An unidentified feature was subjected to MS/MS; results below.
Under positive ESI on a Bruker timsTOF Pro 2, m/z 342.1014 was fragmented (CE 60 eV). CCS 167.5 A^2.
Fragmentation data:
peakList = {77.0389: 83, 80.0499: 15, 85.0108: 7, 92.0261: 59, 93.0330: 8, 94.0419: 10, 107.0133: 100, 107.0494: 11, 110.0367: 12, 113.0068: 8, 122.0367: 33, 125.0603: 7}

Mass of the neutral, [M+H]+ basis: 342.1014 - 1.0073 = 341.0941 Da
Accurate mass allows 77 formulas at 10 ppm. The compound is C15H19NO6S (+2.4 ppm, 7 rings plus double bonds).
Reading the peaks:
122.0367 C7H6O2+, loss of C8H14NO4S
110.0367 C6H6O2+, loss of C9H14NO4S
107.0494 C7H7O+, loss of C8H13NO5S
107.0133 C6H3O2+, loss of C9H17NO4S
92.0261 C6H4O+, loss of C9H16NO5S
80.0499 C5H6N+, loss of C10H14O6S
77.0389 C6H5+, loss of C9H15NO6S; phenyl
Best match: COc1cccc(OC)c1S(=O)(=O)N1C2CCC1C(C(=O)O)C2 [C15H19NO6S]
